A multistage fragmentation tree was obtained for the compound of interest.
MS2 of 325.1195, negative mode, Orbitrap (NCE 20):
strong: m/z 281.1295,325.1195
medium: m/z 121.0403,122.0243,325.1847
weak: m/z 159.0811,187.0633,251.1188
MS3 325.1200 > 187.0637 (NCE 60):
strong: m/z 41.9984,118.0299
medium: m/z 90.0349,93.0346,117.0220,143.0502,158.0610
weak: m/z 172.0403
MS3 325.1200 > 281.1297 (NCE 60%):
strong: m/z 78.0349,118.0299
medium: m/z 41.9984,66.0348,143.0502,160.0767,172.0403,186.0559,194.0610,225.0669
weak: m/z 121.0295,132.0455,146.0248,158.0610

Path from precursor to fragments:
C18H17N2O4- -(C7H8NO2)-> C11H9NO2-
C18H17N2O4- -(CO2)-> C17H17N2O2-
adduct: [M-H]-
formula: C18H18N2O4
smiles: COc1ccc(C(NC(=O)c2cc(C(=O)O)ccn2)C2CC2)cc1
